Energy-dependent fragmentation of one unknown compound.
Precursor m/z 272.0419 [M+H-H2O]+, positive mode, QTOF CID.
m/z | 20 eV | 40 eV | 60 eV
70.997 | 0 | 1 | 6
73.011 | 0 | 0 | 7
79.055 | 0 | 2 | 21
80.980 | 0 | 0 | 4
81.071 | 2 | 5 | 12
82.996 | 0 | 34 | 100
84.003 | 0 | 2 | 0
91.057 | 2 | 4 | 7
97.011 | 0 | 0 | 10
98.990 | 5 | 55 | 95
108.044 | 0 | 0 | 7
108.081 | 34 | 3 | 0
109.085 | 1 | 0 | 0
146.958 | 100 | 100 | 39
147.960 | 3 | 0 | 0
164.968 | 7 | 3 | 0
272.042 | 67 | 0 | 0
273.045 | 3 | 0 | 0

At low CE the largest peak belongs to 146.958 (C4H3O2S2+); by high CE, 82.996 (C4H3S+) is largest.
Q: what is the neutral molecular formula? C11H15NO4S2
Substance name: rac-2-[(1R,3S)-3-(thiophene-2-sulfonamido)cyclopentyl]acetic acid
Inferred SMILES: c1csc(S(=O)(=O)NC2CCC(CC(=O)O)C2)c1
